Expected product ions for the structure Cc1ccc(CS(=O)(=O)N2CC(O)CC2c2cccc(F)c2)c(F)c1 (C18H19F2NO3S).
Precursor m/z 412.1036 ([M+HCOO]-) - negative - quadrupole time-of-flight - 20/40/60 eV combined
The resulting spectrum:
strong (>30%): 187.024 366.099
medium (5-30%): 123.062 244.044
weak (<5%): 185.027 63.964 121.064 346.095 226.034
